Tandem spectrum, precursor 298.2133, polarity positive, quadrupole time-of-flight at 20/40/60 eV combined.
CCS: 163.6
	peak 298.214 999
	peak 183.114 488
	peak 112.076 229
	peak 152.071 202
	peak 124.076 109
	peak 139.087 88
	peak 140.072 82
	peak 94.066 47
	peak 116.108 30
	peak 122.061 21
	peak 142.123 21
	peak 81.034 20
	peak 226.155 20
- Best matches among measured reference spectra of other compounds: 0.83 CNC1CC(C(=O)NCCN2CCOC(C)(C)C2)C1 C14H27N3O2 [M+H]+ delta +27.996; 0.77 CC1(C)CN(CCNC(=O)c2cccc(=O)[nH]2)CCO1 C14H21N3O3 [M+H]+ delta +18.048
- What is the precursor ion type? [M+H]+
- Best-fit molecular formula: C15H27N3O3
- What's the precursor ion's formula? C15H28N3O3+
- Annotated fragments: 183.114 C9H15N2O2+; 152.071 C8H10NO2+; 139.087 C7H11N2O+; 124.076 C7H10NO+; 112.076 C6H10NO+
- Identified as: N-[2-(3,3-dimethylmorpholin-4-yl)ethyl]-1-methyl-2-oxopiperidine-4-carboxamide
- Putative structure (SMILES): CN1CCC(C(=O)NCCN2CCOCC2(C)C)CC1=O
